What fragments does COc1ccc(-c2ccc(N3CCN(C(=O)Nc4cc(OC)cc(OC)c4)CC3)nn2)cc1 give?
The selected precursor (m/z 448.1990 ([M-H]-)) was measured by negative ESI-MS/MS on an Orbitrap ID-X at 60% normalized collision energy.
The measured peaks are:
1) 137.048 ... 7
2) 157.054 ... 6
3) 185.060 ... 35
4) 198.068 ... 100
5) 199.075 ... 5
6) 200.083 ... 14
7) 212.083 ... 4
